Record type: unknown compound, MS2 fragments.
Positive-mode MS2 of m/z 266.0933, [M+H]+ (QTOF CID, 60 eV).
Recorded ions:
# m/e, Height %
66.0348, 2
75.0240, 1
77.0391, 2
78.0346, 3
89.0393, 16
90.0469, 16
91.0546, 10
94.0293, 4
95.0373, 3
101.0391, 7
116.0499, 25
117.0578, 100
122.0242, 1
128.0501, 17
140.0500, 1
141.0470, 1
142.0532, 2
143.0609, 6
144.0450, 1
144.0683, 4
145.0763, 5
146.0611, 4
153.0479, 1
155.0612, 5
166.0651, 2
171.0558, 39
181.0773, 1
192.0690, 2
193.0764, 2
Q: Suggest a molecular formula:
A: C15H11N3O2
Q: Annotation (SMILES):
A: c1cccc2ncc(NC(=O)c3cc[nH]c(=O)c3)cc12
